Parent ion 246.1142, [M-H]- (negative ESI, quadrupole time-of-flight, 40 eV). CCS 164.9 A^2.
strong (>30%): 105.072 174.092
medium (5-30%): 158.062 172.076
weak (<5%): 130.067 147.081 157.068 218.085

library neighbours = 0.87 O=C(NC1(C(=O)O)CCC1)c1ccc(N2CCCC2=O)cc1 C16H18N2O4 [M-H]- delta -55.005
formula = C14H17NO3
smiles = Cc1cccc(C(=O)NC2(C(=O)O)CCC2)c1C
